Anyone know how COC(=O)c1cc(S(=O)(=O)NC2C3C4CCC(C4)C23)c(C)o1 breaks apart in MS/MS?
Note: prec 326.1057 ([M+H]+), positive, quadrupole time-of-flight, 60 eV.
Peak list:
67.0552 38
77.0393 37
79.0548 27
80.0500 57
81.0708 23
82.0657 139
91.0548 88
93.0581 22
94.0657 999
108.0813 125
